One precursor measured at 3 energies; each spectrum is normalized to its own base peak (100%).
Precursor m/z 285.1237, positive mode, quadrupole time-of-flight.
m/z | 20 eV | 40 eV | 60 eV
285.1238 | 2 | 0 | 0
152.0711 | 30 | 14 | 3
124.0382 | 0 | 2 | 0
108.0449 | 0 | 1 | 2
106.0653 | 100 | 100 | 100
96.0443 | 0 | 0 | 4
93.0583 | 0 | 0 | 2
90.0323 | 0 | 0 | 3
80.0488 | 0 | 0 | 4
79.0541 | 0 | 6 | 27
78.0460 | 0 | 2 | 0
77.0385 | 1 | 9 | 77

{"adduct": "[M+H]+", "fragments": "152.0711 C8H10NO2+, 106.0653 C7H8N+, 79.0541 C6H7+, 77.0385 C6H5+", "formula": "C16H16N2O3", "smiles": "O=C(CNc1ccccc1)Nc1cccc2c1OCCO2"}
